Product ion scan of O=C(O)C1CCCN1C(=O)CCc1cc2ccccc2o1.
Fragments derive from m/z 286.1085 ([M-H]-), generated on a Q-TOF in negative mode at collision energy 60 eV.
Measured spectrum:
m/z 114.055 100.0 <C5H8NO2->; 117.035 10.8 <C8H5O->; 143.050 8.8 <C10H7O->; 154.068 4.3 <C11H8N->
CCS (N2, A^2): 172.8
